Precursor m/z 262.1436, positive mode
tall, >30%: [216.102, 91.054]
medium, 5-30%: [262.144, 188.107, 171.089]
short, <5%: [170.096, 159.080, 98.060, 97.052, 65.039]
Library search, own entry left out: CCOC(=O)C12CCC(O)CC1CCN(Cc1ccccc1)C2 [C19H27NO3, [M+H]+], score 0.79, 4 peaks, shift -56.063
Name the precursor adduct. [M+H]+
Neutral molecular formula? C15H19NO3
Assign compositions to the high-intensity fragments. 216.102 C13H14NO2+, 188.107 C12H14NO+, 171.089 C8H13NO3+, 98.060 C5H8NO+, 91.054 C7H7+
Fingerprint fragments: 91.054 = benzyl/tropylium
Translate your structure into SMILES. CCOC(=O)C1CCN(Cc2ccccc2)CC1=O
Name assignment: Ethyl 1-benzyl-3-oxopiperidine-4-carboxylate
Instrument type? Orbitrap ID-X
CE: merged NCE 20/30/60
